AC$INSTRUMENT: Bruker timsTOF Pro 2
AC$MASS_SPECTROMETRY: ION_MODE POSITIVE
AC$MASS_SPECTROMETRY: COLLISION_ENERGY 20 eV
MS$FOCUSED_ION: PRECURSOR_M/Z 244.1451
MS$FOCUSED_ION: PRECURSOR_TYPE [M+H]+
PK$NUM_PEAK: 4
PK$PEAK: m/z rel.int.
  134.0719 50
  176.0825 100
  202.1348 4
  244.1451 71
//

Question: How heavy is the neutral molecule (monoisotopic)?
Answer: 243.1372
Question: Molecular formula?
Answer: C14H17N3O
Question: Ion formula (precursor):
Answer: C14H18N3O+
Question: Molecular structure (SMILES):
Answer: CC(=O)Nc1nc2ccccc2n1C1CCCC1
